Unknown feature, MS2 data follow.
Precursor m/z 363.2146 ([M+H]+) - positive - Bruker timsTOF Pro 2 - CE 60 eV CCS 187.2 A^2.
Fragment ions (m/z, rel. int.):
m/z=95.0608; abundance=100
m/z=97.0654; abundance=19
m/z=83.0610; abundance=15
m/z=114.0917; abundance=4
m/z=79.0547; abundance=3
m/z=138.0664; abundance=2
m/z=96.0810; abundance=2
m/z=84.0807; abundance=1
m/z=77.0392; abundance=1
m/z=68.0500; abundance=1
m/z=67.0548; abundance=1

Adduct [M+H]+ -> M = 363.2146 - 1.0073 = 362.2073 Da
Formula: C17H26N6O3, +1.9 ppm, RDBE 8 (one of 38 candidates at 10 ppm).
Major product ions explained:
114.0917 C6H12NO+, loss of C11H15N5O2
97.0654 C6H9O+, loss of C11H18N6O2
95.0608 C5H7N2+, loss of C12H20N4O3
83.0610 C4H7N2+, loss of C13H20N4O3
Cleavage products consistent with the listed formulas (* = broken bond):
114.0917 *NC(*)C1CCOCC1
97.0654 *C(*)C1CCOCC1
95.0608 *Cc1c[nH]nc1C
83.0610 *c1c[nH]nc1C
The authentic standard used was 3-[(3-methyl-1H-pyrazol-4-yl)methyl]-1-[(oxan-4-yl)[3-(propan-2-yl)-1,2,4-oxadiazol-5-yl]methyl]urea, C17H26N6O3, SMILES Cc1n[nH]cc1CNC(=O)NC(c1nc(C(C)C)no1)C1CCOCC1.
